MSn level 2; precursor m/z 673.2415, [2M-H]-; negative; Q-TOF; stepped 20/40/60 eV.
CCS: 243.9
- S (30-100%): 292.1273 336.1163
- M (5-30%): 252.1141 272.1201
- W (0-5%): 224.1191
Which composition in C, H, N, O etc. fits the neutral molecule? C16H17F2N3O3. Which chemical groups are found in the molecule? carboxylic acid, amide, benzene ring, pyrazole. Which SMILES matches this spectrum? Cn1ncc(C(=O)Nc2ccc(C(C)(C)C(=O)O)cc2)c1C(F)F.
